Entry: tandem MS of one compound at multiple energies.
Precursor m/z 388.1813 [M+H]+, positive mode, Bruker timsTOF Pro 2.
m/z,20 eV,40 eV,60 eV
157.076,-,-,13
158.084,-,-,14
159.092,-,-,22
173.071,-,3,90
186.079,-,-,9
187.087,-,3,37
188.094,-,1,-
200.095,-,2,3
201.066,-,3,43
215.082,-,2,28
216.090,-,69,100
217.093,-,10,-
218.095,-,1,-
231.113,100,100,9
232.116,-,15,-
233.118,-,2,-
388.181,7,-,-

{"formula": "C19H25N5O2S", "smiles": "COc1cc(OC)cc(C(Nc2nc(CC(C)C)ns2)c2nccn2C)c1"}
